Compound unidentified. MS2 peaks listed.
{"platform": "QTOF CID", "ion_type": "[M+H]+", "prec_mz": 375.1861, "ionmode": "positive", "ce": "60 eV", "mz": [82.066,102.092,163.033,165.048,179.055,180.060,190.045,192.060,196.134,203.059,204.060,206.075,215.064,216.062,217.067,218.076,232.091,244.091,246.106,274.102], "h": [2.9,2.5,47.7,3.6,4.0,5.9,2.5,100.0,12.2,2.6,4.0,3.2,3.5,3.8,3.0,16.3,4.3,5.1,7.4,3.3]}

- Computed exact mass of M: 374.1776
- Formula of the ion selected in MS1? C19H27N4O2S+
- Fragment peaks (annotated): 246.106 C13H16N3S+; 244.091 C13H14N3S+; 232.091 C12H14N3S+; 218.076 C11H12N3S+; 196.134 C11H18NO2+; 192.060 C9H10N3S+; 180.060 C8H10N3S+; 163.033 C8H7N2S+
- Which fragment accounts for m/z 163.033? C8H7N2S+
- From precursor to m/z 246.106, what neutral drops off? C6H11NO2
- Formula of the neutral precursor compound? C19H26N4O2S
- DBE: 9
- Functional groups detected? amide; aniline nitrogen; piperidine; morpholine; thiophene; pyrimidine
- Write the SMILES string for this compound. Cc1sc2ncnc(N3CCC(C(=O)N4CCOC(C)C4)CC3)c2c1C
